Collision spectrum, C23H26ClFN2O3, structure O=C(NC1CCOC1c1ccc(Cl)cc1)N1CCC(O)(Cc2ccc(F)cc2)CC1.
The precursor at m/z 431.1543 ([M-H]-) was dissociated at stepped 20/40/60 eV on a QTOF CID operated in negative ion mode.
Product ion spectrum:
431.1529	33	C23H25ClFN2O3-
321.1021	100	C16H18ClN2O3-
251.0599	83
239.0599	34	C11H12ClN2O2-
222.0319	16	C11H9ClNO2-
109.0463	10	C7H6F-
CCS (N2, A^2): 208.0
